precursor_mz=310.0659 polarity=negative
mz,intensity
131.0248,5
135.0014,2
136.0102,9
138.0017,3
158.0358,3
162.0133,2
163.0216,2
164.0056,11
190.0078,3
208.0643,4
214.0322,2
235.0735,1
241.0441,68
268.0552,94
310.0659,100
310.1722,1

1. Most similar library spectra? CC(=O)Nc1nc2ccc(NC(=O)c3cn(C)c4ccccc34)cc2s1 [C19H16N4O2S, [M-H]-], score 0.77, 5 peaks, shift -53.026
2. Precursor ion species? [M-H]-
3. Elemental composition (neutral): C16H13N3O2S
4. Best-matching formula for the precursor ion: C16H12N3O2S-
5. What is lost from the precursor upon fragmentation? C2H2O (ketene) to 268.0552
6. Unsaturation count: 12
7. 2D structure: CC(=O)Nc1nc2ccc(NC(=O)c3ccccc3)cc2s1
8. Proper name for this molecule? N-(2-acetamido-1,3-benzothiazol-6-yl)benzamide
9. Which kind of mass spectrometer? Bruker timsTOF Pro 2
10. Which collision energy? 20/40/60 eV combined
11. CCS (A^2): 176.0
